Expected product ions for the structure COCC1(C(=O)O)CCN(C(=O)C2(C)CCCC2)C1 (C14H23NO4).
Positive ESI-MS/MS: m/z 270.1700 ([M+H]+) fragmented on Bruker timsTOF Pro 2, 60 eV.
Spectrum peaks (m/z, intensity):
strong (>30%): 83.086
medium (5-30%): 82.066 80.050 110.060 83.049
weak (<5%): 92.051
Collision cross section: 161.0
